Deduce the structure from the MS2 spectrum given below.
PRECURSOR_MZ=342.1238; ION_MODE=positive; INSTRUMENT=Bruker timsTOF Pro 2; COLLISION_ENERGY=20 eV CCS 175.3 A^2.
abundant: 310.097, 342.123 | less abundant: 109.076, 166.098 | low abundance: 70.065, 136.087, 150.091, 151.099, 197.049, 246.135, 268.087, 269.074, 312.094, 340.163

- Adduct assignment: [M+H]+
- Monoisotopic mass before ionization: 341.1158
- Annotate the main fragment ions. 310.097 C12H16N5O3S+; 268.087 C10H14N5O2S+; 166.098 C8H12N3O+; 151.099 C7H11N4+
- Losses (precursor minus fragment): CH4O (methanol) to 310.097
- Suggest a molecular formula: C13H19N5O4S
- Present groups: methoxy, sulfonamide
- SMILES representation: O=S(=O)(NC1CCCn2nc(COC)nc21)c1c(C)noc1C
